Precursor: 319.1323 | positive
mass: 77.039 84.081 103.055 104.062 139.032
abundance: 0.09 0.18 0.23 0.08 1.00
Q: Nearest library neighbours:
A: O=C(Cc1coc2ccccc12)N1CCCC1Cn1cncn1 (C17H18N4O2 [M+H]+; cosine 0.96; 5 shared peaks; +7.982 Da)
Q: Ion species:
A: [M+H]+
Q: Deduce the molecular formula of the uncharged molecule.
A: C16H19ClN4O
Q: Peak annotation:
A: 139.032 C8H8Cl+, 104.062 C8H8+, 103.055 C8H7+, 84.081 C5H10N+, 77.039 C6H5+
Q: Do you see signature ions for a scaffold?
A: 77.039 = phenyl
Q: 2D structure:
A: Cc1cccc(CC(=O)N2CCCC2Cn2ccnn2)c1Cl
Q: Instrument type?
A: Bruker timsTOF Pro 2
Q: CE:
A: 60 eV
Q: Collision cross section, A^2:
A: 166.5
